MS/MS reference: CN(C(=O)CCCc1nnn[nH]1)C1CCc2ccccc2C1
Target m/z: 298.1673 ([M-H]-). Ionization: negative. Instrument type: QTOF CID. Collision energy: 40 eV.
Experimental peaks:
mass: 298.168 168.088 140.083 137.046 123.056 112.077 111.056 110.059 109.040 85.040 84.046 83.062 81.035
height: 18 38 100 19 5 22 3 3 51 4 8 74 6
